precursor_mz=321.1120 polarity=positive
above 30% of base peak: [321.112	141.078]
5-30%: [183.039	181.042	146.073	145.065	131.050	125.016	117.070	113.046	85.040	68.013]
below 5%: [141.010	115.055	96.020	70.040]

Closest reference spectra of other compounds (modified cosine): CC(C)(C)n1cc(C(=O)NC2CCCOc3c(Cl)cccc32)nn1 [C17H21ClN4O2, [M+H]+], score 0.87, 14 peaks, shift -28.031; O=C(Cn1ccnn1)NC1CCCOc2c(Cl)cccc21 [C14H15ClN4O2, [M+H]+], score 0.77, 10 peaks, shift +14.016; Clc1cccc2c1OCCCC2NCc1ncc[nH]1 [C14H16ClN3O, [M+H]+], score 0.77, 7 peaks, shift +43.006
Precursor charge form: [M+H]+
Exact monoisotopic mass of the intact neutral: 320.1040
Molecular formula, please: C15H17ClN4O2
Exercise: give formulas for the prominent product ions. 181.042 C10H10ClO+, 145.065 C10H9O+, 141.078 C5H9N4O+, 113.046 C3H5N4O+, 68.013 C3H2NO+
How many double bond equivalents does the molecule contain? 9
SMILES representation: CCn1nncc1C(=O)NC1CCCOc2c(Cl)cccc21
Which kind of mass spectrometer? Bruker timsTOF Pro 2
CE: 20/40/60 eV combined
Collision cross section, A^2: 176.9
